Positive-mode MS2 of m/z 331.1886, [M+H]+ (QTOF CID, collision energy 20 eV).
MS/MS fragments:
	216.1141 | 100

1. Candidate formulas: C16H22N6O2 (+2.7 ppm), C11H28FN4O4P (-5.7 ppm), C9H27FN8S2 (+8.8 ppm); 37 CHNOPSFCl formulas within 10 ppm
2. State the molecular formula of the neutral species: C16H22N6O2
3. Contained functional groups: amide; tertiary amine; benzene ring; morpholine
4. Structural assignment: CN(CCN1CCOCC1)C(=O)Cc1ccc(-n2cnnn2)cc1
5. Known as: N-methyl-N-[2-(morpholin-4-yl)ethyl]-2-[4-(1H-1,2,3,4-tetrazol-1-yl)phenyl]acetamide
